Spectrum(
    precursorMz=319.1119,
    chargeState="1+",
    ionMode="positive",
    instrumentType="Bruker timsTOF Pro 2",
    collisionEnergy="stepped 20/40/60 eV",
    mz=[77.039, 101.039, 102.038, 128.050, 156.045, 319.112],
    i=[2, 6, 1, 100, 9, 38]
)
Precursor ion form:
[M+H]+
What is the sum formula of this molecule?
C16H18N2O3S
Indicative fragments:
77.039 = phenyl
Anyone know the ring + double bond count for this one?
9
Proposed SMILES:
CC1C(C)S(=O)(=O)CCN1C(=O)c1nccc2ccccc12
